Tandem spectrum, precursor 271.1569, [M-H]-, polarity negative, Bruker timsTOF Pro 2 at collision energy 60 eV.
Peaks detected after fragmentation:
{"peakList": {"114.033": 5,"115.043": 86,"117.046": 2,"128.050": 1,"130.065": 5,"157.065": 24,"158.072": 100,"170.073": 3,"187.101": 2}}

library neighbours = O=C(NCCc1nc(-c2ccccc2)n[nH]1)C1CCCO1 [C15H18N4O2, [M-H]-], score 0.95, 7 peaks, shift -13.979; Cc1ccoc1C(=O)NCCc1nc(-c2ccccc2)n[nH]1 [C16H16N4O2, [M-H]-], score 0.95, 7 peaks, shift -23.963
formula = C15H20N4O
fragments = 158.072 C9H8N3-
groups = amide, benzene ring
smiles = CC(C)CC(=O)NCCc1nc(-c2ccccc2)n[nH]1
